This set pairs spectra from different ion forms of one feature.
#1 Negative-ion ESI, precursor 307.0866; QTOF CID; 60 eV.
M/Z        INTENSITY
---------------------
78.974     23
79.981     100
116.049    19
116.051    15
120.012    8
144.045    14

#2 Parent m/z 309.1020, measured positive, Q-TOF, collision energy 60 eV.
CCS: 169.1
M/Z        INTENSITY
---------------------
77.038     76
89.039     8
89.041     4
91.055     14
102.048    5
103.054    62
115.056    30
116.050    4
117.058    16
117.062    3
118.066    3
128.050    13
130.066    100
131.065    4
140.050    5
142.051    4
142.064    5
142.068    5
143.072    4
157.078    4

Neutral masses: 308.0939 from 307.0866 as [M-H]-; 308.0947 from 309.1020 as [M+H]+.
What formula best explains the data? C13H16N4O3S
Fragment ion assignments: from the [M-H]- precursor, 120.012 C3H6NO2S-, 79.981 H2NO2S-, 78.974 HNO2S-
Which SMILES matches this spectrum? O=S(=O)(NCc1cn(-c2ccccc2CO)nn1)C1CC1
